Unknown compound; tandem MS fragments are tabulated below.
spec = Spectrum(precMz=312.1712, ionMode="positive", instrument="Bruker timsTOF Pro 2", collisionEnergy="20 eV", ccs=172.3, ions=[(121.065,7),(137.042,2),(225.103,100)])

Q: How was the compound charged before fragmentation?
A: [M+H]+
Q: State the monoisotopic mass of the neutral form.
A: 311.1634
Q: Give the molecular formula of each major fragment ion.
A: 225.103 C14H13N2O+
Q: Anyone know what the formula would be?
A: C18H21N3O2
Q: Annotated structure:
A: CC(C)C(=O)NC(C)c1ccc(NC(=O)c2ccncc2)cc1
